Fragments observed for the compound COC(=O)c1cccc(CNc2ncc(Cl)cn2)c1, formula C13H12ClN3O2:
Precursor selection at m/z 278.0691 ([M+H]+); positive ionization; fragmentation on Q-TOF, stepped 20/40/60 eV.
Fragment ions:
```
65.039	42
77.039	28
78.046	30
89.039	58
90.047	64
91.055	532
105.034	37
106.042	35
112.991	30
115.006	23
118.042	21
119.050	455
121.065	21
142.017	215
149.061	999
176.027	21
246.043	240
278.069	217
```
Collision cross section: 162.3
